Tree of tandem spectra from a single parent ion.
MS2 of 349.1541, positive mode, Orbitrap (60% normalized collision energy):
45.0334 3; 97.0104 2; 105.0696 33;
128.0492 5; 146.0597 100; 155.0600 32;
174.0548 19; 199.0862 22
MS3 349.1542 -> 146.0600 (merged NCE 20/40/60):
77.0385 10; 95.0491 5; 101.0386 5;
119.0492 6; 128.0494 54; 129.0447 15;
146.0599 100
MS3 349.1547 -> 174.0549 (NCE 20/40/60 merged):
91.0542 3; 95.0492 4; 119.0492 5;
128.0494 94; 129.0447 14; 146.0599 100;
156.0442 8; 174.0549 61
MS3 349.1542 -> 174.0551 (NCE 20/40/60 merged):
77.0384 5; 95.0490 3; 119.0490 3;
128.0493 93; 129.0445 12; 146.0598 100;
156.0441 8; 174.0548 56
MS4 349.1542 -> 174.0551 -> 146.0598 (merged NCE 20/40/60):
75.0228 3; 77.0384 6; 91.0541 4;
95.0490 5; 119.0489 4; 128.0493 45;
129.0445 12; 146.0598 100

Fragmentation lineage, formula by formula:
C21H21N2O3+ -(C12H13NO2)-> C9H8NO+
C21H21N2O3+ -(C11H13NO)-> C10H8NO2+ -(CO)-> C9H8NO+
Which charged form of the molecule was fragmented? [M+H]+. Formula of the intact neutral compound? C21H20N2O3. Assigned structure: Cc1ccc(CC(=O)OCCNC(=O)c2ccc3ccccc3n2)cc1.
